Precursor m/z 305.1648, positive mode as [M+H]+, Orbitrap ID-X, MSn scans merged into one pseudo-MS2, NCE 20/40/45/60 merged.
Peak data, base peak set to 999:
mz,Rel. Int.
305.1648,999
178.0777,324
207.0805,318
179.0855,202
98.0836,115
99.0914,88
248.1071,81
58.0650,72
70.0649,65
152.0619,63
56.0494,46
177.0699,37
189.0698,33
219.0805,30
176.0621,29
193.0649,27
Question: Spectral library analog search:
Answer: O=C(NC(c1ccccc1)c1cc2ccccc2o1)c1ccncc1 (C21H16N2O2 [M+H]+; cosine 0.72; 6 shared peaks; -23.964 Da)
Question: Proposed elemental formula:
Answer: C20H20N2O
Question: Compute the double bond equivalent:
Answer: 12
Question: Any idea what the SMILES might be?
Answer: c1cccc2c(=O)c3ccccc3c(N3CCN(C)CC3)cc12
